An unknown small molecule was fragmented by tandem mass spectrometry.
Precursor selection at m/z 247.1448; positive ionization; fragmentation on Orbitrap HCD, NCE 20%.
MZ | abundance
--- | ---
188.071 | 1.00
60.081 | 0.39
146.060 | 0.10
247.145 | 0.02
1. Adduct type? [M]+
2. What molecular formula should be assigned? C14H19N2O2+
3. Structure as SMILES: C[N+](C)(C)C(Cc1c[nH]c2ccccc12)C(=O)O
4. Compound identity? Hypaphorine
